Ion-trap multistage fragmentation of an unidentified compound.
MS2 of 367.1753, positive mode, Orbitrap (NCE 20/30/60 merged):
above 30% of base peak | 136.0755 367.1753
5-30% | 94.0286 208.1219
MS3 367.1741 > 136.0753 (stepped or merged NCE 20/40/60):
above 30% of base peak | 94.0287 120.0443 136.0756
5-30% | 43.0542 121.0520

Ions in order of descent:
C18H24N4NaO3+ -(C10H14N3NaO2)-> C8H10NO+
ADDUCT	[M+Na]+
FORMULA	C18H24N4O3
SMILES	CCCn1cccc1C(=O)N1CCC2CCC21c1nnc(COC)o1
